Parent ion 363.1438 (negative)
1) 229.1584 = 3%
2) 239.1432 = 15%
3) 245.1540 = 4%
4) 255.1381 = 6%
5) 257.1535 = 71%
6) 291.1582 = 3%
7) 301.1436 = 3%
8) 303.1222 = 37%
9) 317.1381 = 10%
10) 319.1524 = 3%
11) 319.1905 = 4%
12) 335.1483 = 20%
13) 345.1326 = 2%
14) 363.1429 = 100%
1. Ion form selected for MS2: [M-H]-
2. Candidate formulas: C12H27ClF2N4O2S (-0.2 ppm), C13H25N4O6P (-0.3 ppm), C16H24N6S2 (+1.9 ppm), C19H24O7 (-3.1 ppm), C10H26F2N6O2S2 (-4.4 ppm); 43 CHNOPSFCl formulas within 5 ppm
3. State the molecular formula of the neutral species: C19H24O7
4. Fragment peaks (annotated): 335.1483 C18H23O6-, 317.1381 C18H21O5-, 303.1222 C17H19O5-, 257.1535 C17H21O2-, 255.1381 C17H19O2-, 245.1540 C16H21O2-, 239.1432 C17H19O-, 229.1584 C16H21O-
5. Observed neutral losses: CO (carbon monoxide) to 335.1483, CH2O2 (formic acid (or H2O + CO)) to 317.1381
6. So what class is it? Diterpenoids
7. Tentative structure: C=C1CC23CC1CCC2C12OC(=O)C(C)(C(O)C(O)C1O)C2C3C(=O)O
8. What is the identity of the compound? Gibberellin A79
9. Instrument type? Orbitrap ID-X
10. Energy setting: NCE 20%
